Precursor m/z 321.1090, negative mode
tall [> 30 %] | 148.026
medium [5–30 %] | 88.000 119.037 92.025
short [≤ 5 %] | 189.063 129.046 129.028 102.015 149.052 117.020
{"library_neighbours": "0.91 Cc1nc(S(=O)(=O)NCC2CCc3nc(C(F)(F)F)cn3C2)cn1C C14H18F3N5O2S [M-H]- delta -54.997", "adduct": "[M-H]-", "candidate_formulas": "C13H20F2N2O3S (0.0 ppm), C9H19FN8S2 (+1.4 ppm), C15H24ClFO2S (-2.1 ppm), C14H13F3N6 (+2.8 ppm); 61 CHNOPSFCl formulas within 10 ppm", "formula": "C14H13F3N6", "fragments": "189.063 C8H8F3N2-; 148.026 C5H3F3N2-; 129.046 C8H5N2-; 119.037 C5H3N4-; 92.025 C4H2N3-", "rdbe": "10", "smiles": "N#Cc1cnc(NCC2CCc3nc(C(F)(F)F)cn3C2)cn1", "instrument": "Bruker timsTOF Pro 2", "collision_energy": "60 eV", "ccs": "174.4"}
